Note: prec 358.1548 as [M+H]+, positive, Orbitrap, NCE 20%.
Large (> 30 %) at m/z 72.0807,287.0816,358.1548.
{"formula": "C14H23N5O4S", "fragments": "287.0816 C10H15N4O4S+, 72.0807 C4H10N+", "smiles": "Cn1c(N2CCC(NS(=O)(=O)N3CCCC3)C2)cc(=O)n(C)c1=O"}
